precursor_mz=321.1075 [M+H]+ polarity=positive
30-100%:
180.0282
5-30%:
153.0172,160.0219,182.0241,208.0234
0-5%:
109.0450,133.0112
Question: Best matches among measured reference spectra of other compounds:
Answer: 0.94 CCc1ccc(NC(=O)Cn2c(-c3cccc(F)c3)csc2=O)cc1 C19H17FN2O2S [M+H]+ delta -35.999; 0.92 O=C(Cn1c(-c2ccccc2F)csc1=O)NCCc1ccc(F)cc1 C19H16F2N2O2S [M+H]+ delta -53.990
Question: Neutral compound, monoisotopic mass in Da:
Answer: 320.0995
Question: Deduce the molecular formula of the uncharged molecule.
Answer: C16H17FN2O2S
Question: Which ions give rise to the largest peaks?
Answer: 208.0234 C10H7FNOS+; 180.0282 C9H7FNS+; 160.0219 C9H6NS+
Question: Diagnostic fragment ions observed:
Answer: 109.0450 = fluorobenzyl
Question: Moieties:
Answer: amide, benzene ring, thiazole, aryl fluoride
Question: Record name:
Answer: N-(cyclobutylmethyl)-2-[4-(2-fluorophenyl)-2-oxo-2,3-dihydro-1,3-thiazol-3-yl]acetamide
Question: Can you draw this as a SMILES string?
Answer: O=C(Cn1c(-c2ccccc2F)csc1=O)NCC1CCC1
Question: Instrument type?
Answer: Bruker timsTOF Pro 2
Question: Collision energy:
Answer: 40 eV
Question: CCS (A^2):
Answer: 170.1
